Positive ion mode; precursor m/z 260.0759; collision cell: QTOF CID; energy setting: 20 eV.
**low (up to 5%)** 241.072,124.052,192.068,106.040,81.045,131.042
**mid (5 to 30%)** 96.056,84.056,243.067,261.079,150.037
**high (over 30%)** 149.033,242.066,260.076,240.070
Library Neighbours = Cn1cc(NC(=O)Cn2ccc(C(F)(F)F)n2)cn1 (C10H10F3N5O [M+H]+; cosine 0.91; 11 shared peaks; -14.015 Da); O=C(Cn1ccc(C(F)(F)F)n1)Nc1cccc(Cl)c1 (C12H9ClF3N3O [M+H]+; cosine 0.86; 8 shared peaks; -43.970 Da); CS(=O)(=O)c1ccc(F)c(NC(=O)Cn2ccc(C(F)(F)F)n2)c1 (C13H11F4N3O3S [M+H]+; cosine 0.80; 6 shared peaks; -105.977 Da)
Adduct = [M+H]+
Neutral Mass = 259.0681
Candidate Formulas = C9H8F3N5O (+2.0 ppm), C11H9N5O3 (-7.4 ppm), C8H18FNO3S2 (-10.0 ppm); 23 CHNOPSFCl formulas within 10 ppm
Formula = C9H8F3N5O
Smiles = O=C(Cn1ccc(C(F)(F)F)n1)Nc1cn[nH]c1
Name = N-(1H-pyrazol-4-yl)-2-[3-(trifluoromethyl)-1H-pyrazol-1-yl]acetamide
